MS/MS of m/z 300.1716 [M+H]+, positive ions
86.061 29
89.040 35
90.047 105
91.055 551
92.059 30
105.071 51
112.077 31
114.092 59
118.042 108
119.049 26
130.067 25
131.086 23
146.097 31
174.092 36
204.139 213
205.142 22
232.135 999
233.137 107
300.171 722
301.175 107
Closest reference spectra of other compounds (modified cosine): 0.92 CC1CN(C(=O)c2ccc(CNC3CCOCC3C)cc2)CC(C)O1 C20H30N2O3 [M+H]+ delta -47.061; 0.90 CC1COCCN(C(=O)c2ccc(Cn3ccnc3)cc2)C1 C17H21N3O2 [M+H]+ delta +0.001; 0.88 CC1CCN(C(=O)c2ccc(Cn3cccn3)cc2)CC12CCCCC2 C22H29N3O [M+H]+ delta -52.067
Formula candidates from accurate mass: C16H26ClNO2 (-3.0 ppm), C17H21N3O2 (+3.2 ppm), C9H25N5O4S (+5.3 ppm); 22 CHNOPSFCl formulas within 10 ppm
What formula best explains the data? C17H21N3O2
Which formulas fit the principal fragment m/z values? 232.135 C14H18NO2+; 204.139 C13H18NO+; 91.055 C7H7+
Any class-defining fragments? 91.055 = benzyl/tropylium
Which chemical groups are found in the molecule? amide, benzene ring, morpholine, imidazole
Inferred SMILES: C(=O)(c1ccc(Cn2ccnc2)cc1)N1CC(C)OC(C)C1
Instrument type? Bruker timsTOF Pro 2
Collision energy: 20/40/60 eV combined
CCS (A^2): 185.8
